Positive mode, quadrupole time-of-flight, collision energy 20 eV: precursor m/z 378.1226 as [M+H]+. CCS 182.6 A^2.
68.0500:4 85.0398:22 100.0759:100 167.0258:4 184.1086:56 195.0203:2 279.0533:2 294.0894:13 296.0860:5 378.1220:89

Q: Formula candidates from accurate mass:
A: C18H20ClN3O4 (+2.9 ppm), C18H23Cl2F2NO (+7.6 ppm), C15H22Cl2FN5O (-8.5 ppm); 116 CHNOPSFCl formulas within 10 ppm
Q: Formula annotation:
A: C18H20ClN3O4
Q: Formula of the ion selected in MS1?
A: C18H21ClN3O4+
Q: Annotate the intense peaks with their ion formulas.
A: 294.0894 C15H17ClNO3+, 184.1086 C8H14N3O2+, 167.0258 C9H8ClO+, 100.0759 C5H10NO+, 85.0398 C3H5N2O+, 68.0500 C4H6N+
Q: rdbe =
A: 10
Q: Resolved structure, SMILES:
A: N1(C(=O)C2COc3ccc(Cl)cc3C2)CC(OC)CC1c1nnc(C)o1
